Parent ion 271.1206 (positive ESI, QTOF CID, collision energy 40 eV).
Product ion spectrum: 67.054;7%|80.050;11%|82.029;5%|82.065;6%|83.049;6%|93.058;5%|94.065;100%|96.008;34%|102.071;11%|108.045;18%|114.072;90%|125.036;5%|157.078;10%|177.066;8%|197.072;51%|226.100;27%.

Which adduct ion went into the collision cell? [M+H]+. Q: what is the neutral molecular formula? C11H15FN4O3. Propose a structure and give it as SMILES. n1occc1C(=O)NCC1CC(F)CN1CC(N)=O.
